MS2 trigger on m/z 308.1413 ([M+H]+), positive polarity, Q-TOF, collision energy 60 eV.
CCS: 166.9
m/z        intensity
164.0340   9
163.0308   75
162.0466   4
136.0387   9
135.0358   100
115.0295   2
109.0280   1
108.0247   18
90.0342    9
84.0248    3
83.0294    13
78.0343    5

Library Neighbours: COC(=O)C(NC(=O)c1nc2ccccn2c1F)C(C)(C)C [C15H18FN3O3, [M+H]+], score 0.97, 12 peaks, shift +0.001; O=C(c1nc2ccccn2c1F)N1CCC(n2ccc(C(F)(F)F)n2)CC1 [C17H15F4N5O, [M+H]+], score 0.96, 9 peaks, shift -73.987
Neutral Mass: 307.1332
Candidate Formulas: C15H18FN3O3 (+2.6 ppm), C10H21N5O4S (+8.5 ppm), C13H18ClN7 (+9.1 ppm); 32 CHNOPSFCl formulas within 10 ppm
Formula: C15H18FN3O3
Fragments: 163.0308 C8H4FN2O+; 135.0358 C7H4FN2+; 78.0343 C5H4N+
Smiles: COC(=O)CCN(C(=O)c1nc2ccccn2c1F)C(C)C
